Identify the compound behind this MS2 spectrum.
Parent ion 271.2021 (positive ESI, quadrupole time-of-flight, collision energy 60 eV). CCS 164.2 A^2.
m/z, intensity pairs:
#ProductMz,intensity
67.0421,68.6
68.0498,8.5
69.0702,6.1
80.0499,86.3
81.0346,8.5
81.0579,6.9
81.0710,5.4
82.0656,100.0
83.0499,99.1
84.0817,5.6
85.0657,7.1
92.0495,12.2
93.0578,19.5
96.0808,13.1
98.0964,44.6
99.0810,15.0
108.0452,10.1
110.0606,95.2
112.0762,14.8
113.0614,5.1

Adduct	[M+H]+
Neutral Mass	270.1943
Precursor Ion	C14H27N2O3+
Fragments	110.0606 C6H8NO+, 83.0499 C5H7O+, 82.0656 C5H8N+, 80.0499 C5H6N+, 67.0421 C4H5N+
Formula	C14H26N2O3
Rdbe	3
Groups	amide; methoxy; secondary amine; piperidine; pyrrolidine
Smiles	COCC1(C(=O)N2CCC(C)C(OC)C2)CCNC1
